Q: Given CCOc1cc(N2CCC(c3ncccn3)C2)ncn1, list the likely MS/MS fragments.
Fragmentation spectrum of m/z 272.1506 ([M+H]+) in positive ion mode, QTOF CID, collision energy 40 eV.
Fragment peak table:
(107.0606 : 5)(C6H7N2+) (118.0532 : 27)(C7H6N2+) (119.0604 : 17)(C7H7N2+) (121.0766 : 73)(C7H9N2+) (124.0510 : 16)(C5H6N3O+)
(131.0608 : 12)(C8H7N2+) (133.0766 : 100)(C8H9N2+) (146.0717 : 4)(C8H8N3+) (148.0875 : 40)(C8H10N3+) (150.1034 : 6)(C8H12N3+)
(172.0879 : 11)(C10H10N3+) (174.1034 : 33)(C10H12N3+) (199.0988 : 9) (200.0830 : 32) (242.1046 : 11)(C12H12N5O+)
(244.1199 : 43)(C12H14N5O+)
